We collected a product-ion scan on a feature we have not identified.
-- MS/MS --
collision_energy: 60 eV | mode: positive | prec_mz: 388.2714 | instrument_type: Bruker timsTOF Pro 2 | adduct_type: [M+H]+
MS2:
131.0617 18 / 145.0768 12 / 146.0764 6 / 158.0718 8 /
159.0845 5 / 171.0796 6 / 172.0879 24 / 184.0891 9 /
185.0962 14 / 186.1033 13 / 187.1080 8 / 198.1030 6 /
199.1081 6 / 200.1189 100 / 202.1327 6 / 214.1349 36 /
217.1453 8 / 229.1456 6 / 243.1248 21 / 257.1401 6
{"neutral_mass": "387.2634", "fragments": "243.1248 C13H15N4O+; 214.1349 C13H16N3+; 200.1189 C12H14N3+; 186.1033 C11H12N3+; 184.0891 C11H10N3+; 172.0879 C10H10N3+; 145.0768 C9H9N2+; 131.0617 C8H7N2+", "formula": "C21H33N5O2", "smiles": "COC(C)(C)CC(=O)N1CC2(CN(C)CC2c2ccnc(N3CCCC3)n2)C1"}
